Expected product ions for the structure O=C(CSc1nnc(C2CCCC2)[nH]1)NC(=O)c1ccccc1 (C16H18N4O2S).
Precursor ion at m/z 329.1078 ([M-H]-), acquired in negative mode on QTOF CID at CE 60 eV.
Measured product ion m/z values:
84.9886 137
107.0496 47
112.9827 34
120.0452 24
120.0484 31
136.0870 434
139.0442 157
152.0525 138
167.0514 464
168.0603 620
180.0549 166
180.0607 999
208.0494 48
208.0536 41
CCS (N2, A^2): 180.1
